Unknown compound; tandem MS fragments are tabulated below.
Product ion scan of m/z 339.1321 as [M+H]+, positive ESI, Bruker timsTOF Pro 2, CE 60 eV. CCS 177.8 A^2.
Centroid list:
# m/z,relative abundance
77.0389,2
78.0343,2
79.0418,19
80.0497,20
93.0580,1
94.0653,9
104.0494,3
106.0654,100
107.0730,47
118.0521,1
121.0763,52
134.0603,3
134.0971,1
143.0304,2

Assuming [M+H]+, what neutral mass results? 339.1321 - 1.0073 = 338.1248 Da.
Taking C17H17F3N2O2 from the 70 candidates at 10 ppm (+1.8 ppm error, RDBE 9).
Which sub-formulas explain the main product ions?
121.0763 C7H9N2+, loss of C10H9F3O2
107.0730 C7H9N+, loss of C10H9F3NO2
106.0654 C7H8N+, loss of C10H10F3NO2
80.0497 C5H6N+, loss of C12H12F3NO2
79.0418 C5H5N+, loss of C12H13F3NO2
Substructure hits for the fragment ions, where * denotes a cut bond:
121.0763 *NC(C)c1ccncc1
107.0730 *C(C)c1ccncc1
106.0654 *C(C)c1ccncc1
80.0497 *c1ccncc1
These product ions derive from CC(Oc1ccccc1C(F)(F)F)C(=O)NC(C)c1ccncc1, molecular formula C17H17F3N2O2.
